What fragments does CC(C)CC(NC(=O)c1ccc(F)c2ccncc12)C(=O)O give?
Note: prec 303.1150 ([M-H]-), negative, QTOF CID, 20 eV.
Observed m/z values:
146.041 90 C9H5FN-
189.047 4 C10H6FN2O-
201.046 3
239.119 6 C15H15N2O-
257.110 12 C15H14FN2O-
259.126 100 C15H16FN2O-
303.116 55 C16H16FN2O3-
CCS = 174.8
